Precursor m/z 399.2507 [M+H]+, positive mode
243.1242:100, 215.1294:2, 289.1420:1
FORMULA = C21H30N6O2
SMILES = CC(=O)N1CCC(CN(C)C(=O)c2cn(-c3nc(C)cc(C)n3)nc2C(C)C)C1
INSTRUMENT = Orbitrap ID-X
COLLISION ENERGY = NCE 30%
